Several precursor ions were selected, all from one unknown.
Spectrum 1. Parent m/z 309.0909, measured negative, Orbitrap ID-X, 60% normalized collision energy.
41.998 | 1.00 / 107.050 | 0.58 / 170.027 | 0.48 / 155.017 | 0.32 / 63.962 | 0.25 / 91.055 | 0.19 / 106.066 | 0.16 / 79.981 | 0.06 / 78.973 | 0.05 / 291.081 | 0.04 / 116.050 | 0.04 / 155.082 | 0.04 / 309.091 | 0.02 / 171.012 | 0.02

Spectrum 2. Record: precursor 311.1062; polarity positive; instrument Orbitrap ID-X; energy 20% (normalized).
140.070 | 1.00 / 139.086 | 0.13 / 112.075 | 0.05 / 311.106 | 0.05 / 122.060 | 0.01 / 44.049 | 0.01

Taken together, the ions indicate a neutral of 310.0982 from 309.0909 as [M-H]-, 310.0989 from 311.1062 as [M+H]+.
Question: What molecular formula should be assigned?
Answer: C14H18N2O4S
Question: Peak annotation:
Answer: from the [M-H]- precursor, 170.027 C7H8NO2S-; 155.017 C7H7O2S-; 91.055 C7H7-; 63.962 O2S-; 41.998 CNO-
Question: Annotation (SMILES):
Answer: Cc1ccccc1S(=O)(=O)NC(=O)C1CCN(C)C(=O)C1
